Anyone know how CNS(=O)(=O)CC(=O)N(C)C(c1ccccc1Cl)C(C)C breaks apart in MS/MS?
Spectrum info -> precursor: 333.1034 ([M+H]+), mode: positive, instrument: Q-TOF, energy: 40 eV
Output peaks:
pico m/z 125.0158, int. 100 C7H6Cl+; pico m/z 136.0068, int. 7 C3H6NO3S+; pico m/z 139.0312, int. 5 C8H8Cl+; pico m/z 72.0444, int. 3 C3H6NO+
CCS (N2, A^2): 170.6
